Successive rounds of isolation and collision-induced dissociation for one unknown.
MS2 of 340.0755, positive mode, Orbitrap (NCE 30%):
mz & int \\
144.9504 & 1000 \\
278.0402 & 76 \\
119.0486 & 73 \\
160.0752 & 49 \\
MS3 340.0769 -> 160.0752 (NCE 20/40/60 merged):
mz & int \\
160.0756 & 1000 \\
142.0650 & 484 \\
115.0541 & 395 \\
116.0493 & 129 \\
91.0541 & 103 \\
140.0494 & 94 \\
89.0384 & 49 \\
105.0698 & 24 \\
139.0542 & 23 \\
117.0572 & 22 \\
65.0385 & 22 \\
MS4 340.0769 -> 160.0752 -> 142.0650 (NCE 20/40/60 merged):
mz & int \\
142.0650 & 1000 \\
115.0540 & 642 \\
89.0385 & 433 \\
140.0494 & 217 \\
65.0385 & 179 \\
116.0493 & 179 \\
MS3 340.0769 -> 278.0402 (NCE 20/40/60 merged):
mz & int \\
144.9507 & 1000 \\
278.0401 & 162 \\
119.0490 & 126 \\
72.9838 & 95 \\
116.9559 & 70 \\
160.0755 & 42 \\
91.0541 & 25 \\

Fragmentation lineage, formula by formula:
C16H19ClNO3S+ -(C6H9ClO2S)-> C10H10NO+ -(H2O)-> C10H8N+
C16H19ClNO3S+ -(C2H6O2)-> C14H13ClNOS+
Adduct	[M+H]+
Formula	C16H18ClNO3S
Smiles	Cc1ccc(C(CNC(=O)c2ccc(Cl)s2)OCCO)cc1
